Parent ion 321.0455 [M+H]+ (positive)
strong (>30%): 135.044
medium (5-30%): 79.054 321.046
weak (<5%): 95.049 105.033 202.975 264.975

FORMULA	C15H13ClN2O2S
FRAGMENTS	135.044 C8H7O2+, 95.049 C6H7O+, 79.054 C6H7+
SMILES	S=C(NCc1ccc2c(c1)OCO2)Nc1ccc(Cl)cc1
INSTRUMENT	Orbitrap ID-X
COLLISION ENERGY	merged NCE 15/20/60
